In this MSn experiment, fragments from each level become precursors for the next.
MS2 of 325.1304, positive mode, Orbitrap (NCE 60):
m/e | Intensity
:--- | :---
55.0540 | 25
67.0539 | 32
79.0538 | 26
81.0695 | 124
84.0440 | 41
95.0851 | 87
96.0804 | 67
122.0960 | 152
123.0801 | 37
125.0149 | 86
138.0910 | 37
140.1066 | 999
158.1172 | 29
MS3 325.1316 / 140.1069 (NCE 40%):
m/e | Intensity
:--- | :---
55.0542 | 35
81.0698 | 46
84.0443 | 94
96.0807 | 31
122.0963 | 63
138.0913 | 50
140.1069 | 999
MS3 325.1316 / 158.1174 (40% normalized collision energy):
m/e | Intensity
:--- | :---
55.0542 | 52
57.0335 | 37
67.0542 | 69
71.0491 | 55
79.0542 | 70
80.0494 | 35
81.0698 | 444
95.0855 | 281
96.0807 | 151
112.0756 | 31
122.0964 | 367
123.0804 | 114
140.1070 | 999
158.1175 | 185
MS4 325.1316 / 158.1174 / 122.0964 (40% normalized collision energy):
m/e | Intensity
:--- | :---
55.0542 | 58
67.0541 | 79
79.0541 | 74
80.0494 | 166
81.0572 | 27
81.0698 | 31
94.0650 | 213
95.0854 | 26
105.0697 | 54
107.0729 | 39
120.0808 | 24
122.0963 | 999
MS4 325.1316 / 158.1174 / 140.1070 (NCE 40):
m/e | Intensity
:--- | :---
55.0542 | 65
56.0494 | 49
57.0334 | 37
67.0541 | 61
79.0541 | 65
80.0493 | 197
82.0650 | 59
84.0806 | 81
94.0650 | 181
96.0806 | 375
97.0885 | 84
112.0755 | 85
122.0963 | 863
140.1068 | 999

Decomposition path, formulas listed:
C16H22ClN2O3+, minus C8H8ClNO2 gives C8H14NO+
C16H22ClN2O3+, minus C8H6ClNO gives C8H16NO2+, minus H4O2 gives C8H12N+
C16H22ClN2O3+, minus C8H6ClNO gives C8H16NO2+, minus H2O gives C8H14NO+
What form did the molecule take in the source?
[M+H]+
Formula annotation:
C16H21ClN2O3
Compound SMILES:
O=C(O)CCC1CCCCN1C(=O)NCc1cccc(Cl)c1
Compound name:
3-(1-{[(3-chlorophenyl)methyl]carbamoyl}piperidin-2-yl)propanoic acid
